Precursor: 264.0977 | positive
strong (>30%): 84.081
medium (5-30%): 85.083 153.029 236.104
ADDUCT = [M+H-H2O]+
FORMULA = C12H15N3O5
NEUTRAL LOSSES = CO (carbon monoxide) to 236.104
GROUPS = carboxylic acid; amide; pyrimidine
SMILES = CC(C(=O)O)N(C(=O)c1c[nH]c(=O)n(C)c1=O)C1CC1
INSTRUMENT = Bruker timsTOF Pro 2
COLLISION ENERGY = 20 eV
CCS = 154.0
